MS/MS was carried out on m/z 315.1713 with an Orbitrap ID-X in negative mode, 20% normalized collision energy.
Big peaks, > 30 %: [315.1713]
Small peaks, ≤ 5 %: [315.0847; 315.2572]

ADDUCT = [M-H]-
FORMULA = C18H24N2O3
